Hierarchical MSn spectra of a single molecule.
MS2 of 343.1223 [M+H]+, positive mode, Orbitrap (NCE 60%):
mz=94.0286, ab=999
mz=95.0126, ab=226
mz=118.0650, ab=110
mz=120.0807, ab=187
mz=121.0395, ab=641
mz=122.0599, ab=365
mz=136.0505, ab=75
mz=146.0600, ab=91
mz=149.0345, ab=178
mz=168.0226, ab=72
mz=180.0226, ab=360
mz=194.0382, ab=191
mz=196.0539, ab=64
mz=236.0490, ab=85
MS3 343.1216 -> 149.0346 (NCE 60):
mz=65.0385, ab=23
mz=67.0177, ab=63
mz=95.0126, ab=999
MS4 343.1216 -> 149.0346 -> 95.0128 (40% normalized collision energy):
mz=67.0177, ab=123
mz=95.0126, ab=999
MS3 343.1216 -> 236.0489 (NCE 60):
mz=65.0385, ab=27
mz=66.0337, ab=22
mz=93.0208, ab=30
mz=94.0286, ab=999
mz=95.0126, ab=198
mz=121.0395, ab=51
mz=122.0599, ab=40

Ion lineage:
C17H19N4O2S+ -(C7H9N)-> C10H10N3O2S+
1. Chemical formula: C17H18N4O2S
2. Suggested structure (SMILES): c1(NC(=O)CSc2nnc(-c3ccco3)n2CC)ccccc1C
